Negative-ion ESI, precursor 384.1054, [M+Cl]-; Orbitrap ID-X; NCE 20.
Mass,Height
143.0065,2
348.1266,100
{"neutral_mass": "349.1357", "candidate_formulas": "C19H19N5S (-0.3 ppm), C18H21ClFN3O (+0.8 ppm), C13H26F3NO2S2 (+0.8 ppm), C12H22F3NO7 (+3.3 ppm); 30 CHNOPSFCl formulas within 5 ppm", "formula": "C18H21ClFN3O", "smiles": "C1CCC(n2nc(C)cc2NC(=O)Cc2ccc(F)c(Cl)c2)CC1"}
